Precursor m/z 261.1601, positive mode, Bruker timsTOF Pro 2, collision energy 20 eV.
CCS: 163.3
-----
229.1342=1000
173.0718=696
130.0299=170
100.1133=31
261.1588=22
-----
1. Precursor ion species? [M+H]+
2. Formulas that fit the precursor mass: C8H20N8S (-1.3 ppm), C15H20N2O2 (+1.3 ppm), C10H21ClN6 (+4.6 ppm), C10H20F4N2O (+6.3 ppm), C8H17FN8O (+7.3 ppm); 8 CHNOPSFCl formulas within 10 ppm
3. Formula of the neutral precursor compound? C15H20N2O2
4. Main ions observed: 229.1342 C14H17N2O+; 173.0718 C10H9N2O+; 130.0299 C8H4NO+; 100.1133 C6H14N+
5. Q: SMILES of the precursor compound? COCCN(CC(C)C)C(=O)c1cccc(C#N)c1
